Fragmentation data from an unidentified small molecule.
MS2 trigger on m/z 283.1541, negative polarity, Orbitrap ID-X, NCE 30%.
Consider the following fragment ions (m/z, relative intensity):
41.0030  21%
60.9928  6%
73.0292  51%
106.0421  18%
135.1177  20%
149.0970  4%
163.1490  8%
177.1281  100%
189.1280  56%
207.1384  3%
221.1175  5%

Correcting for [M-H]-, the parent compound comes out at 283.1541 + 1.0073 = 284.1614 Da.
Mass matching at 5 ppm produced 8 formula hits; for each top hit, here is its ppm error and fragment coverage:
C9H25N4O4P +0.1 ppm, 100%
C16H25FOS +1.3 ppm, 78%
C8H21FN6O4 +1.9 ppm, 100%
C15H24O5 -3.5 ppm, 100%
Candidate C15H24O5 preferred (-3.5 ppm, RDBE 4); candidates such as C9H25N4O4P achieve the same coverage only with more heteroatom kinds.
Formulas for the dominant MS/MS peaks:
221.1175 C13H17O3-, loss of C2H6O2
189.1280 C13H17O-, loss of C2H6O4
177.1281 C12H17O-, loss of C3H6O4
163.1490 C12H19-, loss of C3H4O5
149.0970 C10H13O-, loss of C5H10O4
135.1177 C10H15-, loss of C5H8O5
106.0421 C7H6O-, loss of C8H17O4
73.0292 C3H5O2-, loss of C12H18O3
41.0030 C2HO-, loss of C13H22O4
Fragments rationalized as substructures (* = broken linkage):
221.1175 *C(=O)CCC(C=CC=CCCC)C(*)C(=O)O
177.1281 *CCC(C=CC=CCCC)C(*)CO
149.0970 *C(C=CC=CCCC)C(*)CO
135.1177 *CCC(*)C=CC=CCCC
This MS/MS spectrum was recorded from CCCC=CC=CC(CCC(=O)OC)C(CO)C(=O)O, which has the formula C15H24O5.
